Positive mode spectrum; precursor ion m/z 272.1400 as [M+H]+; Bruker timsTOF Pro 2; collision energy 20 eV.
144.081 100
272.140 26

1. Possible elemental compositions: C7H19ClFN7O (+1.3 ppm), C15H17N3O2 (+2.4 ppm), C9H19F2N3O4 (-6.0 ppm), C7H22ClN7S (-6.9 ppm), C11H23ClFNO3 (-8.6 ppm); 18 CHNOPSFCl formulas within 10 ppm
2. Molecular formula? C15H17N3O2
3. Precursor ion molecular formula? C15H18N3O2+
4. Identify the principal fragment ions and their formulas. 144.081 C10H10N+
5. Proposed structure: CCC1NC(=O)N(CCc2cc3ccccc3[nH]2)C1=O
